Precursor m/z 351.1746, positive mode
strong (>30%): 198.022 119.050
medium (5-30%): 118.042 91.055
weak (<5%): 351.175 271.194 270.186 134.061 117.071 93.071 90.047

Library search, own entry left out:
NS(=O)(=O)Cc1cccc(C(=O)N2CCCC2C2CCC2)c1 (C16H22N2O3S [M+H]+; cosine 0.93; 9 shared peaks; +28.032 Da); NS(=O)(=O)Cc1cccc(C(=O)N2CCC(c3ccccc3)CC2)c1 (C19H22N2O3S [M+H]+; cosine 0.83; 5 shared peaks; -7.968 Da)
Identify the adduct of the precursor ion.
[M+H]+
Possible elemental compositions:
C18H26N2O3S (+2.6 ppm), C17H28ClFO4 (+3.7 ppm), C19H19FN6 (+5.1 ppm), C11H26F3N4O3P (-6.1 ppm); 53 CHNOPSFCl formulas within 10 ppm
Formula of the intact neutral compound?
C18H26N2O3S
Determine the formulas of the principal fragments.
271.194 C18H25NO+; 198.022 C8H8NO3S+; 134.061 C8H8NO+; 119.050 C8H7O+; 118.042 C8H6O+; 91.055 C7H7+
Which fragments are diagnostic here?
91.055 = benzyl/tropylium
Molecular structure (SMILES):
C1CCCCC1C1CCCN1C(=O)c1cccc(CS(N)(=O)=O)c1
Instrument:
Bruker timsTOF Pro 2
Collision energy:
40 eV
Collision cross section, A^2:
186.7
